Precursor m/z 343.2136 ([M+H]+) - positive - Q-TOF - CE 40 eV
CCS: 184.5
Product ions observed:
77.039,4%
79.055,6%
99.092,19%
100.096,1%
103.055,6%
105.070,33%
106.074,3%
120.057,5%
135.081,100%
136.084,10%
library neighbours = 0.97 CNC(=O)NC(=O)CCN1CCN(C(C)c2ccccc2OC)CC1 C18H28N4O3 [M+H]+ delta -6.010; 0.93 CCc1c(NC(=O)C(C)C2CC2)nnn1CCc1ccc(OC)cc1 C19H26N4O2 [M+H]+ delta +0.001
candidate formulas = C19H26N4O2 (+2.2 ppm), C16H30ClF3N2 (+4.0 ppm), C18H30O6 (+6.1 ppm), C12H31FN6S2 (+8.1 ppm), C12H31N4O5P (+9.1 ppm); 33 CHNOPSFCl formulas within 10 ppm
formula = C19H26N4O2
fragments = 135.081 C9H11O+, 105.070 C8H9+, 99.092 C5H11N2+
smiles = COc1ccccc1C(C)N1CCN(Cc2nnc(C3CC3)o2)CC1
